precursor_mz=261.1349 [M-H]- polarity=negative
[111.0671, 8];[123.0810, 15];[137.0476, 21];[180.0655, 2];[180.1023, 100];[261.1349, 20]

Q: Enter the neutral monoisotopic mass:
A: 262.1430
Q: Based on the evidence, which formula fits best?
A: C13H18N4O2
Q: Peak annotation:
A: 180.1023 C10H14NO2-, 123.0810 C8H11O-, 111.0671 C4H7N4-
Q: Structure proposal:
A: c1n[nH]c(CN(C)C(=O)c2cc(C(C)C)oc2C)n1
Q: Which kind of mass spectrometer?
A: Orbitrap ID-X
Q: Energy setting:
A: NCE 30
